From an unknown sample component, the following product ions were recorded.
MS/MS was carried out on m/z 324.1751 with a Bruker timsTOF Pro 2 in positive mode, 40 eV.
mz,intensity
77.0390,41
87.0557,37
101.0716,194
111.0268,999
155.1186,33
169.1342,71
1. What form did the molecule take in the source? [M+H]+
2. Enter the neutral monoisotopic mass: 323.1667
3. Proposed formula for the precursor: C16H26N3O2S+
4. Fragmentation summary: 169.1342 C9H17N2O+; 111.0268 C6H7S+; 101.0716 C4H9N2O+; 87.0557 C3H7N2O+; 77.0390 C6H5+
5. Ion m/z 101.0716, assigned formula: C4H9N2O+
6. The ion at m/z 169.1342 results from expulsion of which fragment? C7H9NOS
7. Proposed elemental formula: C16H25N3O2S
8. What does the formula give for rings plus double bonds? 6
9. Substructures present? amide, tertiary amine, thiophene
10. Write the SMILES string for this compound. CC(c1cccs1)N(C)C(=O)CN(CC(N)=O)C1CCCC1
